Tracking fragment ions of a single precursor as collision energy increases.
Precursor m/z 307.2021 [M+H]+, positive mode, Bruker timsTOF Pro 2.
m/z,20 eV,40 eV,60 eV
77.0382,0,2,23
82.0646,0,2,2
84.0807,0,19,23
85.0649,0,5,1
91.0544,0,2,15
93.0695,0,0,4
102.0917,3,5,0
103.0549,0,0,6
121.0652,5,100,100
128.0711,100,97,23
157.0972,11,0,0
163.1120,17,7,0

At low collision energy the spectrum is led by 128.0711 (C6H10NO2+); at high energy, 121.0652 (C8H9O+) takes over.
FRAGMENTS: 163.1120 C11H15O+; 157.0972 C7H13N2O2+; 128.0711 C6H10NO2+; 121.0652 C8H9O+; 91.0544 C7H7+; 84.0807 C5H10N+; 77.0382 C6H5+
FORMULA: C17H26N2O3
SMILES: CCCOc1ccc(CNC(=O)N2CCCC2CO)c(C)c1
